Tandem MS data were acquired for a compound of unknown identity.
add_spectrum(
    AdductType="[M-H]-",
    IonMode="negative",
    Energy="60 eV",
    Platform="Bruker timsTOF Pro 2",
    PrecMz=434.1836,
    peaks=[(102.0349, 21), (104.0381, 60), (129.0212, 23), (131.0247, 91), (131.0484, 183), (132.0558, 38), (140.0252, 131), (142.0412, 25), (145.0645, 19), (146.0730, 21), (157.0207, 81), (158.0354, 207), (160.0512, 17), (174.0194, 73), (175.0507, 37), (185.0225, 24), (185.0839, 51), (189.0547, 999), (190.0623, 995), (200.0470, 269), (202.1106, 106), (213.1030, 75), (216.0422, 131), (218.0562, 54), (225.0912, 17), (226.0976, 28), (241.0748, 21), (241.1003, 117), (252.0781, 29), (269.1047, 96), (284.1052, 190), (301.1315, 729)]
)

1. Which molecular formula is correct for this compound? C23H25N5O4
2. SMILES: COC(=O)c1n[nH]c2ccc(NC(=O)C3(NC(=O)NCc4ccccc4)CCCC3)cc12
